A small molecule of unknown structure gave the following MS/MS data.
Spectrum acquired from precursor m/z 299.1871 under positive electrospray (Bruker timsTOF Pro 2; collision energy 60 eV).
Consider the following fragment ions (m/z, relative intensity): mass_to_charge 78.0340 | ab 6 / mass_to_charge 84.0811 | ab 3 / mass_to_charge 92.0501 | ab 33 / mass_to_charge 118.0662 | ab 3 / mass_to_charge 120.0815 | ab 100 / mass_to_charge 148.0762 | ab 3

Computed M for [M+H]+: 299.1871 - 1.0073 = 298.1798
Taking C17H22N4O from the 18 candidates at 10 ppm (+1.6 ppm error, RDBE 9).
Sub-formulas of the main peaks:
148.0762 C9H10NO+, loss of C8H13N3
120.0815 C8H10N+, loss of C9H13N3O
92.0501 C6H6N+, loss of C11H17N3O
84.0811 C5H10N+, loss of C12H13N3O; tetrahydropyridinium (piperidine type)
78.0340 C5H4N+, loss of C12H19N3O
These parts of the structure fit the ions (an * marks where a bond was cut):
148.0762 *C(=O)CCCc1ccccn1
120.0815 *CCCc1ccccn1
92.0501 *Cc1ccccn1
84.0811 *C1CCCN(*)C1
What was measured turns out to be C1CC(n2cccn2)CN(C(=O)CCCc2ccccn2)C1, i.e. C17H22N4O.
